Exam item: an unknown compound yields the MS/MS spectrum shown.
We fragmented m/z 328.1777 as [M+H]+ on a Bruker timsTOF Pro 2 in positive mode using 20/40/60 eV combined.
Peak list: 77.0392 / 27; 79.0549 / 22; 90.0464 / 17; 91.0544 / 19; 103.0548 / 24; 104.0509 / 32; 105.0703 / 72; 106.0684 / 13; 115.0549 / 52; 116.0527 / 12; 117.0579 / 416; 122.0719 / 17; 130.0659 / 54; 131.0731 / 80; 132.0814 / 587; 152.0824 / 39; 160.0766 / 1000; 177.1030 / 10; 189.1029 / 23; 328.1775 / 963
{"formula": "C17H21N5O2", "smiles": "Cc1nc(C2CC2)ccc1C(=O)NCC1CCOC1c1ncn[nH]1"}
